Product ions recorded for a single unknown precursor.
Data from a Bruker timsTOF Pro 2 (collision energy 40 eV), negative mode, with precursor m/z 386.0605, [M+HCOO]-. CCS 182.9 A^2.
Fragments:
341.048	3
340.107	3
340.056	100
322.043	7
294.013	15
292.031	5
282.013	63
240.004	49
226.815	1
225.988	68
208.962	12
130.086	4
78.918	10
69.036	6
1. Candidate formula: C15H20BrNO3
2. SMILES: OC1(CNC(=O)CCc2ccc(Br)cc2)CCOCC1
